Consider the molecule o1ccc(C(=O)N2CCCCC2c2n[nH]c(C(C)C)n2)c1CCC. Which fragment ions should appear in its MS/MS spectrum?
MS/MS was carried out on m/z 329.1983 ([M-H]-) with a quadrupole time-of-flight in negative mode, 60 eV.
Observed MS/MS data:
BEGIN PEAKS
108.056 <11%> (C5H6N3-)
109.064 <9%> (C7H9O-)
123.033 <5%>
123.081 <44%>
133.062 <7%> (C7H7N3-)
149.097 <13%>
150.056 <7%>
160.088 <100%>
176.119 <35%>
178.119 <10%> (C9H14N4-)
193.142 <16%> (C10H17N4-)
END PEAKS
CCS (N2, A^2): 183.5
